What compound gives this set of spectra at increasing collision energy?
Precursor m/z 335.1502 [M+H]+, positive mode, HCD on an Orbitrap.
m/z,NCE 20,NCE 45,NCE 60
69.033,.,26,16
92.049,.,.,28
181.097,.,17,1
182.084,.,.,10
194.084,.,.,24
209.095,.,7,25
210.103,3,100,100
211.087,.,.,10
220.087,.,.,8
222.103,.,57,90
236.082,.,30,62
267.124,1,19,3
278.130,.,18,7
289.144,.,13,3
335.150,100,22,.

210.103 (C13H12N3+) becomes the base peak at high energy, while 335.150 (C19H19N4O2+) holds that role at low energy.
FRAGMENTS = 289.144 C18H17N4+, 267.124 C15H15N4O+, 236.082 C14H10N3O+, 222.103 C14H12N3+, 210.103 C13H12N3+, 194.084 C13H10N2+, 92.049 C6H6N+, 69.033 C4H5O+
FORMULA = C19H18N4O2
SMILES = O=C(CNC(=O)C1CC1)Nc1ccc(-n2cnc3ccccc32)cc1
